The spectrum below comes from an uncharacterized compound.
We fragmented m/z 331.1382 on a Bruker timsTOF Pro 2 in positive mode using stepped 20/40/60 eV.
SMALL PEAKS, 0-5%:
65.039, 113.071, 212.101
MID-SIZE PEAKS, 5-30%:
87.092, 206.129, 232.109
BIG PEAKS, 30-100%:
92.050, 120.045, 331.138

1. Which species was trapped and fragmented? [M+H]+
2. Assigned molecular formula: C14H17F3N4O2
3. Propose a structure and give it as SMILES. O=C(Cc1ccccn1)N1CCN(C(=O)NCC(F)(F)F)CC1
